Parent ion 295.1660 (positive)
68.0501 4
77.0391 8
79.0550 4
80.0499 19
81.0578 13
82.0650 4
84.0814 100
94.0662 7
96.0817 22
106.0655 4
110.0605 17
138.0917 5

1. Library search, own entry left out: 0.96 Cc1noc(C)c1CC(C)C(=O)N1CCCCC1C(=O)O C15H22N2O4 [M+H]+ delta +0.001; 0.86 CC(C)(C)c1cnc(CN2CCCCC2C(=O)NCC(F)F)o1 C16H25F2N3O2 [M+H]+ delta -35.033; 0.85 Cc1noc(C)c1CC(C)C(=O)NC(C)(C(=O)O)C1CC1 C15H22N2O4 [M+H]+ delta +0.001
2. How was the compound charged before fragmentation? [M+H]+
3. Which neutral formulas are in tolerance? C15H22N2O4 (+2.6 ppm), C10H23ClN6O2 (+5.5 ppm), C9H23N6O3P (+6.1 ppm); 22 CHNOPSFCl formulas within 10 ppm
4. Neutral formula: C15H22N2O4
5. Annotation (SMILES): o1nc(C)c(CC(C)C(=O)NC2(C(=O)O)CCCC2)c1C
6. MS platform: Bruker timsTOF Pro 2
7. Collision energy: 60 eV
8. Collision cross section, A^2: 164.7
